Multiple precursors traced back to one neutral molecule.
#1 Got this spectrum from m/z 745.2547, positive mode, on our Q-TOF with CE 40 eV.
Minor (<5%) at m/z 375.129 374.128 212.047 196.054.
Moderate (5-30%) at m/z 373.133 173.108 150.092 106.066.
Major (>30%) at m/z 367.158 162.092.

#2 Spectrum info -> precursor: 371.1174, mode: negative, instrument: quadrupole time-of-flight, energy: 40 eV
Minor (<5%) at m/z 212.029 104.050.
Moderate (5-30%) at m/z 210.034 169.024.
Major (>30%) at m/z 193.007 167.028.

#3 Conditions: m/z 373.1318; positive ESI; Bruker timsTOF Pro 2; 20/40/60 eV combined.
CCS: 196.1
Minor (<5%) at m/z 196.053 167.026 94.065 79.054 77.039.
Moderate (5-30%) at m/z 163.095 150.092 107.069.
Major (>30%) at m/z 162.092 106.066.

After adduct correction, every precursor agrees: 372.1237 from 745.2547 as [2M+H]+; 372.1247 from 371.1174 as [M-H]-; 372.1245 from 373.1318 as [M+H]+.
formula	C20H21ClN2O3
fragments	from the [M-H]- precursor, 210.034 C10H9ClNO2-; 193.007 C10H6ClO2-; 167.028 C9H8ClO-
smiles	CCNC(=O)c1ccc(CNC(=O)Cc2cc(Cl)cc3c2OCC3)cc1
